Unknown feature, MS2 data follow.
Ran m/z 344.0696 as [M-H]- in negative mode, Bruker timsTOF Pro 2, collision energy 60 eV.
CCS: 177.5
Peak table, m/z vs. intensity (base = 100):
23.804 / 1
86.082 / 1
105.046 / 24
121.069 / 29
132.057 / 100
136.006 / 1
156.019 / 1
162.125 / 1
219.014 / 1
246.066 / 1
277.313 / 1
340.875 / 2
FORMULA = C16H15N3O4S
GROUPS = carboxylic acid; nitrile; sulfonamide; benzene ring; pyridine
SMILES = Cc1cc(S(=O)(=O)NCc2ccc(C#N)cn2)cc(C(=O)O)c1C
